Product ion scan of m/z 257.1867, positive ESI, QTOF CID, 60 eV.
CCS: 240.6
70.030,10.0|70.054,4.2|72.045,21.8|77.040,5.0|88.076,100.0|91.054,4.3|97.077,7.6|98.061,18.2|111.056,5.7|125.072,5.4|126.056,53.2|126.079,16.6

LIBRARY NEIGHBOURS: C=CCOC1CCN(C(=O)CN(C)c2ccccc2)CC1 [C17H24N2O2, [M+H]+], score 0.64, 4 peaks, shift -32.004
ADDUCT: [M+H]+
FORMULA: C13H24N2O3
FRAGMENTS: 126.079 C6H10N2O+, 126.056 C6H8NO2+, 111.056 C5H7N2O+, 98.061 C5H8NO+, 97.077 C5H9N2+, 88.076 C4H10NO+, 72.045 C3H6NO+, 70.030 C3H4NO+
SMILES: C1CN(CCOC)C(=O)C(CC(C)(C)C)NC1=O
